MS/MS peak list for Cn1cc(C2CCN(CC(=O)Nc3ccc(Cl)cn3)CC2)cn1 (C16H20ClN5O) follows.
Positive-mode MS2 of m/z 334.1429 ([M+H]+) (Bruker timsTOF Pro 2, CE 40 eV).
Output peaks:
#1 135.0923 [100] = C8H11N2+
#2 178.1348 [37]
#3 169.0170 [28] = C7H6ClN2O+
#4 70.0656 [16] = C4H8N+
#5 141.0218 [13] = C6H6ClN2+
#6 107.0611 [12] = C6H7N2+
#7 206.1287 [4] = C11H16N3O+
#8 95.0609 [3] = C5H7N2+
#9 98.0603 [2] = C5H8NO+
CCS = 186.7
